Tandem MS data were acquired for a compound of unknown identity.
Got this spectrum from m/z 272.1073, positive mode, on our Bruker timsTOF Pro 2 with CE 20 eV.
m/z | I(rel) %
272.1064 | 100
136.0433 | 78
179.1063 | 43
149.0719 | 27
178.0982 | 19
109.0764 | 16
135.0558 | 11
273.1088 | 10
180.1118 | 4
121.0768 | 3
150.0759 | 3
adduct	[M+H]+
neutral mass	271.0991
precursor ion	C11H18N3O3S+
formula	C11H17N3O3S
smiles	CCS(=O)(=O)N(C)CC(=O)Nc1ccc(C)cn1
